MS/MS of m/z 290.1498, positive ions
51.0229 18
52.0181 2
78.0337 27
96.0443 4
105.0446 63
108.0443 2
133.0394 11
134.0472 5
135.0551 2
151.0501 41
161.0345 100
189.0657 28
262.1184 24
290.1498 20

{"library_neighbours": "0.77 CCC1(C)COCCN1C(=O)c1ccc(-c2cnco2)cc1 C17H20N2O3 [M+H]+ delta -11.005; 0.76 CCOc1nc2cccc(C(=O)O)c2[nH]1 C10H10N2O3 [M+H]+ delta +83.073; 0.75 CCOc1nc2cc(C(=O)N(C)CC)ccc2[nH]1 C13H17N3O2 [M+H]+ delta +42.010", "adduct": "[M+H]+", "formula": "C15H19N3O3", "precursor_ion": "C15H20N3O3+", "neutral_losses": "C2H4 (ethylene) to 262.1184", "groups": "amide, benzene ring, imidazole", "smiles": "CCOc1nc2ccc(C(=O)NCC3CCCO3)cc2[nH]1", "instrument": "Orbitrap ID-X, MSn scans merged into one pseudo-MS2", "collision_energy": "merged NCE 20/30/40/60"}
